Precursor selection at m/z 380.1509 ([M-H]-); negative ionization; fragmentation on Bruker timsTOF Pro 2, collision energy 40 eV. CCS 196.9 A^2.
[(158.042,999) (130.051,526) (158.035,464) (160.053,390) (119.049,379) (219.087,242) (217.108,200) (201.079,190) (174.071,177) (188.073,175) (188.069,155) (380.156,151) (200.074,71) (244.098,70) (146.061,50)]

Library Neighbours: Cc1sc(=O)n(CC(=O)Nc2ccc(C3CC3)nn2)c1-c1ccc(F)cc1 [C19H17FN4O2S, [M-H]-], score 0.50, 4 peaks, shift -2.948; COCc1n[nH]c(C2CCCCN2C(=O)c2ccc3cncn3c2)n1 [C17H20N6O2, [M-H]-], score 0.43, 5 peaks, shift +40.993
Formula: C22H23NO5
Fragments: 160.053 C10H8O2-; 130.051 C5H8NO3-; 119.049 C8H7O-
Smiles: O=C(O)C1CN(C(=O)C2CC2c2ccc(OCc3ccccc3)cc2)CCO1
